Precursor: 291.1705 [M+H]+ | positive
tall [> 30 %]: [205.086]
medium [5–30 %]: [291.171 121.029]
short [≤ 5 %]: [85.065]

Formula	C16H22N2O3
Smiles	NC1CCN(C(=O)c2ccc(OCC3CCCO3)cc2)C1
Instrument	Bruker timsTOF Pro 2
Collision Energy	20 eV
Ccs	174.3
